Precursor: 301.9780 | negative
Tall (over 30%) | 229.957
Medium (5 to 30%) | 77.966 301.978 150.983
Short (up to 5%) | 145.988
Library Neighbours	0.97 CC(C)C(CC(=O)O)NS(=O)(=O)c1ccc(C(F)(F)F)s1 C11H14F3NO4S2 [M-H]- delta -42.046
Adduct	[M-H]-
Formula	C8H8F3NO4S2
Fragments	229.957 C5H3F3NO2S2-, 150.983 C5H2F3S-, 77.966 NO2S-
Groups	carboxylic acid; sulfonamide; thiophene; trifluoromethyl
Smiles	O=C(O)CCNS(=O)(=O)c1ccc(C(F)(F)F)s1
Instrument	Bruker timsTOF Pro 2
Collision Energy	20/40/60 eV combined
Ccs	153.7
